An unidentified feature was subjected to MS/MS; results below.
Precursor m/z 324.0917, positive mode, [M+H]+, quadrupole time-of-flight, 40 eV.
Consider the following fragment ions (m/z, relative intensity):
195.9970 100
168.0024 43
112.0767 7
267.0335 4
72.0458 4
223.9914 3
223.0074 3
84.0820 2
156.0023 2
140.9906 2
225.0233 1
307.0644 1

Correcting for [M+H]+, the parent compound comes out at 324.0917 - 1.0073 = 323.0844 Da.
formula_candidates=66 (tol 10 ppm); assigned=C15H15ClFN3O2; error=+2.3 ppm; rdbe=9
Working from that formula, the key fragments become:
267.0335 C12H9ClFN2O2+, loss of C3H7N
195.9970 C9H4ClFNO+, loss of C6H12N2O
168.0024 C8H4ClFN+, loss of C7H12N2O2
112.0767 C6H10NO+, loss of C9H6ClFN2O
72.0458 C3H6NO+, loss of C12H10ClFN2O
Observed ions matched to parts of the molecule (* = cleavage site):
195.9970 *c1cc(-c2cccc(Cl)c2F)no1
Hit: (2R)-1-[3-(3-chloro-2-fluorophenyl)-1,2-oxazole-5-carbonyl]-2-methylpiperazine, C15H15ClFN3O2, CC1CNCCN1C(=O)c1cc(-c2cccc(Cl)c2F)no1
